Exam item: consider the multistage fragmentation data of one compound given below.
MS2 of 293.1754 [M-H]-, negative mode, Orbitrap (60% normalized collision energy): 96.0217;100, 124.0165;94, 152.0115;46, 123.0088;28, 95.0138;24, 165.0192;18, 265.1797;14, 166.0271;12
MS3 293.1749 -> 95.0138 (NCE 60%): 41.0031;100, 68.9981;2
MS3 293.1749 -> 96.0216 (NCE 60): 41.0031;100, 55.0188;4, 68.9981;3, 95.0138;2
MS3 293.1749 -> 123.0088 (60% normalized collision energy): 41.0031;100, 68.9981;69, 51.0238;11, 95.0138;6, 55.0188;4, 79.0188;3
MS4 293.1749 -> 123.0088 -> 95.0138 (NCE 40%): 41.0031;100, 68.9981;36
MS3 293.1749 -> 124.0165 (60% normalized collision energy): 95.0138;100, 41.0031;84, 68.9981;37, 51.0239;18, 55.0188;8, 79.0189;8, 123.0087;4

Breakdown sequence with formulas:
C17H25O4- -(C12H22O2)-> C5H3O2-
C17H25O4- -(C12H21O2)-> C5H4O2-
C17H25O4- -(C11H22O)-> C6H3O3- -(CO)-> C5H3O2-
C17H25O4- -(C11H21O)-> C6H4O3-
1. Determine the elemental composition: C17H26O4
2. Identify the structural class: Organooxygen compounds / Carbonyl compounds
3. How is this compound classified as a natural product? Polyketides / Aromatic polyketides / Benzoquinones
4. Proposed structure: CCCCCCCCCCCC1=C(O)C(=O)C=C(O)C1=O
5. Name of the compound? Embelin
6. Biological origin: Embelia ribes, Ardisia paniculata, Myrsine umbellata and 8 more
